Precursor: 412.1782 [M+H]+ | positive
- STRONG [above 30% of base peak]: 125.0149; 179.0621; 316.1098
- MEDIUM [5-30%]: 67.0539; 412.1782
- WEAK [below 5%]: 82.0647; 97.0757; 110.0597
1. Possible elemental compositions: C13H24ClF2N9O2 (-0.1 ppm), C10H27F2N7O6S (-0.6 ppm), C23H26ClN3O2 (-1.0 ppm), C16H25F4N5OS (-1.6 ppm), C12H28ClF2N5O6 (+3.2 ppm); 59 CHNOPSFCl formulas within 5 ppm
2. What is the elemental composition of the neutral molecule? C23H26ClN3O2
3. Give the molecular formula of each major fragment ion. 316.1098 C18H19ClNO2+; 179.0621 C11H12Cl+; 125.0149 C7H6Cl+
4. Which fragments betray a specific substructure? 125.0149 = chlorobenzyl
5. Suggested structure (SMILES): Cc1cc(C)n(C(CNC(=O)C2(c3ccc(Cl)cc3)CCCC2)c2ccco2)n1
6. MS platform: Orbitrap ID-X
7. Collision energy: merged NCE 15/20/60
